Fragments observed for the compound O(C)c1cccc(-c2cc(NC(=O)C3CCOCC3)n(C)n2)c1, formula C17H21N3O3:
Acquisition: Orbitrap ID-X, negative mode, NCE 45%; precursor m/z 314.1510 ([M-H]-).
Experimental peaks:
strong (>30%): 214.062 202.098 299.127 187.074 314.151
medium (5-30%): 186.067 111.045
weak (<5%): 200.082 271.133 118.030 83.050 298.119
